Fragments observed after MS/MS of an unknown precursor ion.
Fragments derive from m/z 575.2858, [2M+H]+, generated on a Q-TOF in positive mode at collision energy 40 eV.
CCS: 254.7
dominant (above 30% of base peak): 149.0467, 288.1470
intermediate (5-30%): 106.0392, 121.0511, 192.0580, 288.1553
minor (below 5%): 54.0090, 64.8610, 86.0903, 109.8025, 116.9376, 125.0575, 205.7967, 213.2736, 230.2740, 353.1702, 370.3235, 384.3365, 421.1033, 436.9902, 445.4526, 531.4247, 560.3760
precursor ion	C28H35N10O4+
fragments	288.1470 C14H18N5O2+, 149.0467 C6H5N4O+, 121.0511 C5H5N4+, 106.0392 C5H4N3+
formula	C14H17N5O2
rdbe	9
groups	amide
smiles	CC1(CNC(=O)c2nc(-c3cnccn3)no2)CCCC1
